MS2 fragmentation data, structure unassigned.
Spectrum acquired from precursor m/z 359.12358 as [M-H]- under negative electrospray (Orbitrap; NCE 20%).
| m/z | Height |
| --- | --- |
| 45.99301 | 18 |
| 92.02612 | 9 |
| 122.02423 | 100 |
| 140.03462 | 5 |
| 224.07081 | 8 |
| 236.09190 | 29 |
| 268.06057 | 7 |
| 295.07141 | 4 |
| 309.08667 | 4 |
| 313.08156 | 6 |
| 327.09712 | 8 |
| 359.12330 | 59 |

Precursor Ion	C18H19N2O6-
Neutral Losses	CH4O (methanol) to 327.09712, C2H6O (ethanol) to 313.08156
Formula	C18H20N2O6
Smiles	CCOC(=O)C1=C(C)NC(C)=C(C(=O)OC)C1c1cccc([N+](=O)[O-])c1
Name	nitrendipine
